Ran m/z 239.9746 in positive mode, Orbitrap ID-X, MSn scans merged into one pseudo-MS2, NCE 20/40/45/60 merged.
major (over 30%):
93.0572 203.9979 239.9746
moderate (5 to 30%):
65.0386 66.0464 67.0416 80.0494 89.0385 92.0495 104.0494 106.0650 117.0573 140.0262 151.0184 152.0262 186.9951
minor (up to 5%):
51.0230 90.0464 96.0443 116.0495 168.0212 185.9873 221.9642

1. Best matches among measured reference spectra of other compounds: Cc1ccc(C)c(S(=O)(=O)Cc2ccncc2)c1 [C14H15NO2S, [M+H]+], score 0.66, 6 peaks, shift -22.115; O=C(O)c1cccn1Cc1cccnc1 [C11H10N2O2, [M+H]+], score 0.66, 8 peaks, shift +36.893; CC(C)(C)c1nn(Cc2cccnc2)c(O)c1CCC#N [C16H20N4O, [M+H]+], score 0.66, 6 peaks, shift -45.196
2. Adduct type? [M+H]+
3. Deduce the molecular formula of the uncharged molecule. C8H8Cl3NO
4. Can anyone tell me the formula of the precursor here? C8H9Cl3NO+
5. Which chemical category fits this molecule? Organoheterocyclic compounds / Pyridines and derivatives
6. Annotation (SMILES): OC(Cc1ccncc1)C(Cl)(Cl)Cl
7. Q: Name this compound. PETCM
